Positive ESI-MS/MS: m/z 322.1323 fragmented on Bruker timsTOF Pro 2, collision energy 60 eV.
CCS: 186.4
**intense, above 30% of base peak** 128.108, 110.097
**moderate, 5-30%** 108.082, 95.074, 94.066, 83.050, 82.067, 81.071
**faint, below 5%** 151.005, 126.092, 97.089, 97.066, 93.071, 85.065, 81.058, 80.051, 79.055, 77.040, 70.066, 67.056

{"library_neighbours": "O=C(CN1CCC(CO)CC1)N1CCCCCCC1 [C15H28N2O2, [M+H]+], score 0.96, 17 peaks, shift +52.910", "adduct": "[M+H]+", "neutral_mass": "321.1244", "formula": "C16H20ClN3O2", "precursor_ion": "C16H21ClN3O2+", "smiles": "N#Cc1ccc(NC(=O)CCN2CCC(CO)CC2)cc1Cl", "name": "N-(3-chloro-4-cyanophenyl)-3-[4-(hydroxymethyl)piperidin-1-yl]propanamide"}
